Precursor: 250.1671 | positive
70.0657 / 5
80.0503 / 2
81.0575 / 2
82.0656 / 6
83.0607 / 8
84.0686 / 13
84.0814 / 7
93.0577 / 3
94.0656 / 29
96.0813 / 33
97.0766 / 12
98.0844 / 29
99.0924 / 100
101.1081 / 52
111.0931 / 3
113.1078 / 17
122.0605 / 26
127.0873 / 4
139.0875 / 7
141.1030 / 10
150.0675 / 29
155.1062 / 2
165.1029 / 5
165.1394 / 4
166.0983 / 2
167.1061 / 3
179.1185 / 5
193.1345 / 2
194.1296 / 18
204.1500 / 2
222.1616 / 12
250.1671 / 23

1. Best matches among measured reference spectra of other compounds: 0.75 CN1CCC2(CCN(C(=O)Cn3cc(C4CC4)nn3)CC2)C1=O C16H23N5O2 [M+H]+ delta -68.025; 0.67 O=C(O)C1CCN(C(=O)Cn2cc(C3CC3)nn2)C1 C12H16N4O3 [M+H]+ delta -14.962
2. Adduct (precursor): [M+H]+
3. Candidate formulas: C9H20FN5O2 (-1.1 ppm), C12H19N5O (+3.5 ppm), C11H24ClN3O (-3.9 ppm); 6 CHNOPSFCl formulas within 10 ppm
4. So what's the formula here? C12H19N5O
5. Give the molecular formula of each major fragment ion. 150.0675 C7H8N3O+; 101.1081 C5H13N2+; 99.0924 C5H11N2+; 96.0813 C6H10N+; 94.0656 C6H8N+
6. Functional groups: amide; secondary amine; piperazine
7. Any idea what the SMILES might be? C1CN(C(=O)Cn2cc(C3CC3)nn2)CC(C)N1
8. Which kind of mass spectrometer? Bruker timsTOF Pro 2
9. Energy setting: 20/40/60 eV combined
10. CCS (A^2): 163.4
